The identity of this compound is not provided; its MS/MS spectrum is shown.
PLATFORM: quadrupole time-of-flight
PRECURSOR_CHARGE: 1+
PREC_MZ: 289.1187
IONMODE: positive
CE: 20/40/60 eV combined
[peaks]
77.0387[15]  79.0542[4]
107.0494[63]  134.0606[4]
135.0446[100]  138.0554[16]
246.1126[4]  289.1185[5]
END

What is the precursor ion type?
[M+H]+
Determine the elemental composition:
C15H16N2O4
Any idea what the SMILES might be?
o1cnc(C(=O)NCc2ccc(C(=O)O)cc2)c1C(C)C
